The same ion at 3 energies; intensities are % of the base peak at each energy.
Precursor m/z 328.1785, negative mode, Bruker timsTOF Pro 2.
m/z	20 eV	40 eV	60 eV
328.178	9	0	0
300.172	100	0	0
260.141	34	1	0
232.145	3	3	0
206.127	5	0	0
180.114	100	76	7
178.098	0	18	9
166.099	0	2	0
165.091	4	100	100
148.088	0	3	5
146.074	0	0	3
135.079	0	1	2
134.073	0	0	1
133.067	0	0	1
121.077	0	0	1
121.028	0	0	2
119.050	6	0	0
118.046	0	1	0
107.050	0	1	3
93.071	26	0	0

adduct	[M-H]-
fragments	300.172 C17H22N3O2-; 260.141 C14H18N3O2-; 180.114 C9H14N3O-; 178.098 C9H12N3O-; 93.071 C7H9-
formula	C17H23N5O2
name	3-[3-(but-3-yn-1-yl)-3H-diazirin-3-yl]-N-[1-methyl-3-(oxan-3-yl)-1H-pyrazol-5-yl]propanamide
smiles	C#CCCC1(CCC(=O)Nc2cc(C3CCCOC3)nn2C)N=N1
